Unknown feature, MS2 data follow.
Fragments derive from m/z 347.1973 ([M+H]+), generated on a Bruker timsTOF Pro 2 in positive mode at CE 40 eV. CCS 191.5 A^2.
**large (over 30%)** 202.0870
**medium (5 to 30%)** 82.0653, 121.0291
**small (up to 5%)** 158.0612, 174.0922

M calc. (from [M+H]+): 347.1973 - 1.0073 = 346.1900 Da
Of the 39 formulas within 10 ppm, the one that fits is C19H26N2O4 (+2.2 ppm, RDBE 8).
Top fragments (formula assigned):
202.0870 C12H12NO2+, loss of C7H15NO2
174.0922 C11H12NO+, loss of C8H15NO3
121.0291 C7H5O2+, loss of C12H22N2O2
82.0653 C5H8N+, loss of C14H19NO4
Substructure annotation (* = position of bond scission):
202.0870 *C(=O)c1ccc(N2CCCCC2=O)cc1
174.0922 *c1ccc(N2CCCCC2=O)cc1
82.0653 *NC(*)CC(C)C
Best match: methyl 4-methyl-2-{[4-(2-oxopiperidin-1-yl)phenyl]formamido}pentanoate (C19H26N2O4), SMILES C(C(C)C)C(NC(=O)c1ccc(N2CCCCC2=O)cc1)C(=O)OC
Stereochemistry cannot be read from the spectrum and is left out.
